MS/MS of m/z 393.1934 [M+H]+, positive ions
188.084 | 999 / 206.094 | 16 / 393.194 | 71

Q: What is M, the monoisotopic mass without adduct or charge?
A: 392.1848
Q: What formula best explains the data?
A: C22H24N4O3
Q: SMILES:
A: Cc1cc(C)n2nc(C)c(C(=O)N3CCC(C(=O)O)(c4ccccc4)CC3)c2n1
Q: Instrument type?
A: Bruker timsTOF Pro 2
Q: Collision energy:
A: 20 eV
Q: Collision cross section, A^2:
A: 196.9
